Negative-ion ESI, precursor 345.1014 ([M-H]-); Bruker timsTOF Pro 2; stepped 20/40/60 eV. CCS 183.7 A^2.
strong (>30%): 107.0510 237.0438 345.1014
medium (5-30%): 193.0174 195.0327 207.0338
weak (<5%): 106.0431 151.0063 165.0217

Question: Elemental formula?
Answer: C18H19ClN2O3
Question: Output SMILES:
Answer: CC(=O)Nc1ccc(Cl)c(C(=O)NCCOc2ccc(C)cc2)c1
